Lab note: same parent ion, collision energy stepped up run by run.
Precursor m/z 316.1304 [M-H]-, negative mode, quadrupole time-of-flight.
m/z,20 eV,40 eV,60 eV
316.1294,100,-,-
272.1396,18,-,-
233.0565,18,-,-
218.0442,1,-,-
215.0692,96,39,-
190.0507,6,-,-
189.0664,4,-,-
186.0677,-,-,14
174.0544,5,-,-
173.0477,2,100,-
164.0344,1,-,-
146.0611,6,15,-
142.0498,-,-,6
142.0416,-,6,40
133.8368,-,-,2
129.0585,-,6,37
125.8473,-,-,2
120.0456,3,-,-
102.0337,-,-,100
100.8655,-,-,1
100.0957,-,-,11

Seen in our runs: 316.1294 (C16H18N3O4-) tops the low-energy scan, 102.0337 (C7H4N-) tops the high-energy scan.
Which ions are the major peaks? 272.1396 C15H18N3O2-, 186.0677 C10H8N3O-, 173.0477 C10H7NO2-, 146.0611 C9H8NO-, 142.0416 C8H4N3-, 129.0585 C9H7N-, 102.0337 C7H4N-. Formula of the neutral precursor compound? C16H19N3O4. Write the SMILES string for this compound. CC(NC(=O)c1cccc(C(=O)O)c1)c1nc(C(C)(C)C)no1.
